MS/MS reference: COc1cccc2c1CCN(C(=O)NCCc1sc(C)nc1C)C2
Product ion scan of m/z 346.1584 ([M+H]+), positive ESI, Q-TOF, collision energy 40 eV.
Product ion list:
High (30-100%)	140.0538 [C7H10NS+]	175.0635 [C10H9NO2+]	183.0596 [C8H11N2OS+]	190.0871 [C11H12NO2+]
Mid (5-30%)	127.0460 [C6H9NS+]	135.0816 [C9H11O+]	147.0811 [C10H11O+]	172.0765 [C11H10NO+]
